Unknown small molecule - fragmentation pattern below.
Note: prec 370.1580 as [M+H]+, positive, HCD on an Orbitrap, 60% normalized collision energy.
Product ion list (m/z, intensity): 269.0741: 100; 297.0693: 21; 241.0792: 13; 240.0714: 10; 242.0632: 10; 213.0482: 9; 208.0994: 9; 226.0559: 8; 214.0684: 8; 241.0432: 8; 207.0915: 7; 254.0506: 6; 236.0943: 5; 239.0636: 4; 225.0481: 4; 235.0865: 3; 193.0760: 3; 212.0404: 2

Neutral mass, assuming [M+H]+: 370.1580 - 1.0073 = 369.1507 Da.
For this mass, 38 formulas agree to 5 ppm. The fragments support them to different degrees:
C12H19N9O5 -0.5 ppm, 88%
C12H24F5N3O2S -0.6 ppm, 88%
C20H23N3O2S -1.0 ppm, 100%
C14H22F3N3O5 -1.2 ppm, 88%
C13H20FN9OS +3.2 ppm, 84%
The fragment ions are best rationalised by C20H23N3O2S (delta -1.0 ppm, RDBE 11).
My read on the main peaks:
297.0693 C16H13N2O2S+, loss of diethylamine (C4H11N)
269.0741 C15H13N2OS+, loss of C5H11NO
241.0792 C14H13N2S+, loss of C6H11NO2
240.0714 C14H12N2S+, loss of C6H12NO2
213.0482 C12H9N2S+, loss of C8H15NO2
Annotation: o1cccc1-c1nc2sc(C(=O)N(CC)CC)c(N)c2c2c1CCCC2, C20H23N3O2S
